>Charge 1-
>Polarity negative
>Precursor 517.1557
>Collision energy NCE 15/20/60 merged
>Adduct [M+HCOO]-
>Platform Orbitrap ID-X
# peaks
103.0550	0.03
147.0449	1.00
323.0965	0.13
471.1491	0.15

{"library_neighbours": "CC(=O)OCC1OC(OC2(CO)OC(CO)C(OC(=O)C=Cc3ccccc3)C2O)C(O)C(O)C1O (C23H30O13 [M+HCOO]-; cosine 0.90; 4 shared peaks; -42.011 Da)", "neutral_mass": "472.1581", "candidate_formulas": "C21H28O12 (-1.2 ppm), C17H28Cl2F2N6O3 (+1.5 ppm), C16H25N8O7P (-1.9 ppm), C16H31F3O10S (-3.2 ppm), C11H28F3N8O5PS (-3.8 ppm); 167 CHNOPSFCl formulas within 5 ppm", "formula": "C21H28O12", "precursor_ion": "C22H29O14-", "neutral_losses": "CH2O2 (formic acid from the adduct) to 471.1491", "class": "Cinnamic acids and derivatives / Cinnamic acid esters", "smiles": "O=C(C=Cc1ccccc1)OC1C(CO)OC(CO)(OC2OC(CO)C(O)C(O)C2O)C1O"}
